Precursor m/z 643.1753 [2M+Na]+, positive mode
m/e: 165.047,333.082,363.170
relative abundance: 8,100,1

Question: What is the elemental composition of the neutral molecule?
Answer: C13H18N4OS2
Question: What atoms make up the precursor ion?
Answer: C26H36N8NaO2S4+
Question: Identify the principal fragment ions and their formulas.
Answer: 165.047 C6H10N2NaS+
Question: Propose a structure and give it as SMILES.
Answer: c1sc(C)nc1CN(C)C(=O)NC(C)c1csc(C)n1
Question: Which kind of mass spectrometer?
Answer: Bruker timsTOF Pro 2
Question: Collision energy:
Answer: 40 eV
Question: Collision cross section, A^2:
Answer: 239.6
